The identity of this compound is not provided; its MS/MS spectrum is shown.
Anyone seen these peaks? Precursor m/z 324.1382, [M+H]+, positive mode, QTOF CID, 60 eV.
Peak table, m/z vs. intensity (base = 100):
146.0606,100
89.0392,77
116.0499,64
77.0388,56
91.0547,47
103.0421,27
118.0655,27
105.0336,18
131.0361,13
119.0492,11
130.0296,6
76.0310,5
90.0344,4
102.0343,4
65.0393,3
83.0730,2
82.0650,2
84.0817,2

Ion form [M+H]+; neutral M computed as 324.1382 - 1.0073 = 323.1309.
Mass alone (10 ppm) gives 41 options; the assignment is C15H21N3O3S, error +1.7 ppm, RDBE 7.
Annotated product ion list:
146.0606 C9H8NO+, loss of C6H14N2O2S
118.0655 C8H8N+, loss of C7H14N2O3S
116.0499 C8H6N+, loss of C7H16N2O3S
103.0421 C7H5N+, loss of C8H17N2O3S
91.0547 C7H7+, loss of C8H15N3O3S; benzyl/tropylium
89.0392 C7H5+, loss of C8H17N3O3S
77.0388 C6H5+, loss of C9H17N3O3S; phenyl
It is 1-[(4-cyano-3-methoxyphenyl)methyl]-N-methylpiperidine-3-sulfonamide, C15H21N3O3S; SMILES string CNS(=O)(=O)C1CCCN(Cc2ccc(C#N)c(OC)c2)C1.
Remember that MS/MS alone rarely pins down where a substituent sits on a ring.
